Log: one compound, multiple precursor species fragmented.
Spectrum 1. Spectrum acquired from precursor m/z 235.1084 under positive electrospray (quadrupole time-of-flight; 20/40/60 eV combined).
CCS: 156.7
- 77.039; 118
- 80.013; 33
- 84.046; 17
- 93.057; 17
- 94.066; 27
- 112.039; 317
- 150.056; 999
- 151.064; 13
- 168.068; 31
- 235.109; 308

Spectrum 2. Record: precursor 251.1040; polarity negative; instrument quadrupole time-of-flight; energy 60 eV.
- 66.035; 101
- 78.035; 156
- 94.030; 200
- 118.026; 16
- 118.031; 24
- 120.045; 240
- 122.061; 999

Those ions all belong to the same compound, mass 252.1117 from 235.1084 as [M+H-H2O]+; 252.1113 from 251.1040 as [M-H]-.
1. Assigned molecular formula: C12H16N2O4
2. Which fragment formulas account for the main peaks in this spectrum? from the [M+H-H2O]+ precursor, 150.056 C8H8NO2+; 112.039 C5H6NO2+; 80.013 C4H2NO+
3. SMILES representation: O=C(O)CCCNC(=O)c1noc2c1CCCC2
